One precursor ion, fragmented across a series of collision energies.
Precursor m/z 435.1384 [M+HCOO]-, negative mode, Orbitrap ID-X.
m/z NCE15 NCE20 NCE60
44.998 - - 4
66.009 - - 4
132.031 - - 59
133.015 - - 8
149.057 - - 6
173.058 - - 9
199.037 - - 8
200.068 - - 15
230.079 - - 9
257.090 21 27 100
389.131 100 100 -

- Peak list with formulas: 132.031 C5H2N5-
- Composition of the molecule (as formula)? C15H18N8O5
- What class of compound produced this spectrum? Nucleosides, nucleotides, and analogues > Purine nucleosides
- Which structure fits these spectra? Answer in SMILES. CNC(=O)c1cnn(-c2nc(N)c3ncn(C4OC(CO)C(O)C4O)c3n2)c1
- Identity: Regadenoson
